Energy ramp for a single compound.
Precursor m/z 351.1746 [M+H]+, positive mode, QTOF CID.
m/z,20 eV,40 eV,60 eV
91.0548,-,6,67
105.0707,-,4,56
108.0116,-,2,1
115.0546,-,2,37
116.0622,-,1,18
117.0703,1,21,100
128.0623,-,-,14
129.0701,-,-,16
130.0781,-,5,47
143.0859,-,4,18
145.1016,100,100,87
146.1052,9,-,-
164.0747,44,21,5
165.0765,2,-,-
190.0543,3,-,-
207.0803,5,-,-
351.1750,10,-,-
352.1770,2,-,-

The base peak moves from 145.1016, C11H13+, at the lowest energy to 117.0703, C9H9+, at the highest.
FRAGMENTS	164.0747 C6H14NO2S+; 145.1016 C11H13+; 143.0859 C11H11+; 130.0781 C10H10+; 129.0701 C10H9+; 128.0623 C10H8+; 117.0703 C9H9+; 116.0622 C9H8+
FORMULA	C18H26N2O3S
SMILES	CC1C(C)S(=O)(=O)CCN1C(=O)NC1CCCCc2ccccc21
